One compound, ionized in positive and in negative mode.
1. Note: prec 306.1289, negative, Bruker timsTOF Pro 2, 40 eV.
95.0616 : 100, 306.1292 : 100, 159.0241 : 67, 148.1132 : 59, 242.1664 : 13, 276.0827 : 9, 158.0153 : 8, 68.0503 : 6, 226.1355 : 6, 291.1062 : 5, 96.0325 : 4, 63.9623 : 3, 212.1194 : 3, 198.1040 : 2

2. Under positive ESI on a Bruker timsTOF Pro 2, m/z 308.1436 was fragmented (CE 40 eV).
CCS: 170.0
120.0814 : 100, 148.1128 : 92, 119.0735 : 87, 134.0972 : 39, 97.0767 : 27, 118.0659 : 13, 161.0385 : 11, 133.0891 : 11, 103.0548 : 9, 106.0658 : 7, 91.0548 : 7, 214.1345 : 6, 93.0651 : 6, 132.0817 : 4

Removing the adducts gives 307.1362 from 306.1289 as [M-H]-, 307.1363 from 308.1436 as [M+H]+.
What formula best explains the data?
C15H21N3O2S
Label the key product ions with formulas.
from the [M-H]- precursor, 291.1062 C14H17N3O2S-; 276.0827 C13H14N3O2S-; 158.0153 C5H6N2O2S-; 148.1132 C10H14N-; 95.0616 C5H7N2-
2D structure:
CCc1ccc(CC)c(NS(=O)(=O)c2c(C)cnn2C)c1
